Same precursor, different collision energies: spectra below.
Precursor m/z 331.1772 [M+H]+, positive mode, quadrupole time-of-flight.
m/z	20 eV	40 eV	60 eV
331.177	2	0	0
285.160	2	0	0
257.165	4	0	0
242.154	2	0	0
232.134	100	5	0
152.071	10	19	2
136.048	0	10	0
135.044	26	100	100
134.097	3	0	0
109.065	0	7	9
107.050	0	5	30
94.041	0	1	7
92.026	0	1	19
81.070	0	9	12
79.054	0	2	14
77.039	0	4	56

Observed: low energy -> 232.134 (C14H18NO2+) base peak; high energy -> 135.044 (C8H7O2+) base peak.
- Write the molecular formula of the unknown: C17H22N4O3
- Can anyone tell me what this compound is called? N-[(1S,2R)-2-[4-(hydroxymethyl)-1H-1,2,3-triazol-1-yl]cyclohexyl]-4-methoxybenzamide
- Connectivity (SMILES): COc1ccc(C(=O)NC2CCCCC2n2cc(CO)nn2)cc1
